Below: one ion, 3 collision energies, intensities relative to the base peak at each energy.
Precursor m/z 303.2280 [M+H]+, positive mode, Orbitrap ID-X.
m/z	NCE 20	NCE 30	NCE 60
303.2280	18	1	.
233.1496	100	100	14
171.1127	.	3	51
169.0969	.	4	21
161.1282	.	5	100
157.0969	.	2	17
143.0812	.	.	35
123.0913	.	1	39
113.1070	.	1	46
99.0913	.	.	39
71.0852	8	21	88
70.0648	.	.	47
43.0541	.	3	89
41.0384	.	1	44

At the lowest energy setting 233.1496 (C10H21N2O4+) is the base peak; at the highest, 161.1282 (C7H17N2O2+) is.
Question: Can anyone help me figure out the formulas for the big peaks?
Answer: 233.1496 C10H21N2O4+; 171.1127 C8H15N2O2+; 169.0969 C8H13N2O2+; 161.1282 C7H17N2O2+; 157.0969 C7H13N2O2+; 143.0812 C6H11N2O2+; 123.0913 C7H11N2+; 113.1070 C6H13N2+
Question: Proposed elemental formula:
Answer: C15H30N2O4
Question: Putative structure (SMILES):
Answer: CCOC(=O)N1CCN(CC(O)COC(C)(C)CC)CC1
